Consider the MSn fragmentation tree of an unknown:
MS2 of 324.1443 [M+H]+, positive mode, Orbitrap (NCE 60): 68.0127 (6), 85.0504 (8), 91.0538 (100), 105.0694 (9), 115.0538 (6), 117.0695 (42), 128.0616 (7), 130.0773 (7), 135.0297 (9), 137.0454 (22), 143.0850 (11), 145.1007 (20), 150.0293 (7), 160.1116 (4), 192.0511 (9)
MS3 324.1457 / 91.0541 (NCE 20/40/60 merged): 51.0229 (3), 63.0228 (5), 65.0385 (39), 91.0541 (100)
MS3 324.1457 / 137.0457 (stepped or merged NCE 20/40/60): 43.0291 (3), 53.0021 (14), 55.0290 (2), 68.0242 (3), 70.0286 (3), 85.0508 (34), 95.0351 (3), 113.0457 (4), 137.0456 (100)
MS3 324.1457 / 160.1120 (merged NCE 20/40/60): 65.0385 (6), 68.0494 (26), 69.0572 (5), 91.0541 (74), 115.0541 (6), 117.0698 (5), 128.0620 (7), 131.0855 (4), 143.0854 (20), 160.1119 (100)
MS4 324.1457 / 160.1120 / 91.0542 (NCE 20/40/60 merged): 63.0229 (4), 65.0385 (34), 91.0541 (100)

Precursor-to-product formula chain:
C17H18N5O2+, minus C10H11N5O2 gives C7H7+
C17H18N5O2+, minus C12H13NO gives C5H5N4O+
C17H18N5O2+, minus C6H4N4O2 gives C11H14N+, minus C4H7N gives C7H7+
{"formula": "C17H17N5O2", "smiles": "C1CC(Cc2ccccc2)CN1C(=O)c1cc(=O)n2[nH]cnc2n1"}
